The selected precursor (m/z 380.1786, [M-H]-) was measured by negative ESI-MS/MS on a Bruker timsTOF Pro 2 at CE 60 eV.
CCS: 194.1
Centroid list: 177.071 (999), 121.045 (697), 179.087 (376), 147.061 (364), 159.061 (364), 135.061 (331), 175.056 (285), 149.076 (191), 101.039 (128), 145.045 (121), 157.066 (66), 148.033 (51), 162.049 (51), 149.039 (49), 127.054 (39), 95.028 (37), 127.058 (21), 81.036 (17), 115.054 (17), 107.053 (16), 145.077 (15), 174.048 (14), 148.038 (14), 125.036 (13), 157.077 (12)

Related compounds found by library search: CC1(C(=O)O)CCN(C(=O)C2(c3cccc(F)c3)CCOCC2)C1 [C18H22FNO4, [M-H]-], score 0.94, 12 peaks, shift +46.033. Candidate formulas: C22H24FN3O2 (+1.6 ppm), C15H32N3O4PS (+2.0 ppm), C16H29ClFN3O4 (+7.4 ppm), C15H29FN3O5P (+7.8 ppm), C14H25F2N5O5 (+9.2 ppm); 63 CHNOPSFCl formulas within 10 ppm. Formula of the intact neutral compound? C22H24FN3O2. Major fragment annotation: 159.061 C11H8F-, 149.076 C10H10F-, 147.061 C10H8F-, 135.061 C9H8F-, 121.045 C8H6F-. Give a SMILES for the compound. Cc1ccc2c(c1)nc(CNC(=O)C1(c3cccc(F)c3)CCOCC1)n2C.
